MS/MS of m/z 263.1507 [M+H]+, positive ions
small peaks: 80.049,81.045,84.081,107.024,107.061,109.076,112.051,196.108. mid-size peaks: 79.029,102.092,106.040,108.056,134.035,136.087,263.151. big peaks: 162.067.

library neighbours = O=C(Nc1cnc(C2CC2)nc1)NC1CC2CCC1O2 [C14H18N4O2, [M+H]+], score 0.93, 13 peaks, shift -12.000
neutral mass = 262.1430
candidate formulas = C13H18N4O2 (+1.7 ppm), C8H19ClN8 (+5.0 ppm), C12H22O6 (+6.8 ppm); 8 CHNOPSFCl formulas within 10 ppm
formula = C13H18N4O2
groups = alcohol; urea; pyrimidine
smiles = C(O)C1(CNC(=O)Nc2cnc(C3CC3)nc2)CC1
instrument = Bruker timsTOF Pro 2
collision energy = stepped 20/40/60 eV
ccs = 166.1
